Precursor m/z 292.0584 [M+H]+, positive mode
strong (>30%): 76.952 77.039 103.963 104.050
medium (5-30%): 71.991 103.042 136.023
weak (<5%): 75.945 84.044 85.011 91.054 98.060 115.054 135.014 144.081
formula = C13H13N3OS2
fragments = 77.039 C6H5+; 71.991 C2H2NS+
smiles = C=CCNC(=O)CSc1nc(-c2ccccc2)ns1
instrument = Bruker timsTOF Pro 2
collision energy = 60 eV
ccs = 164.7
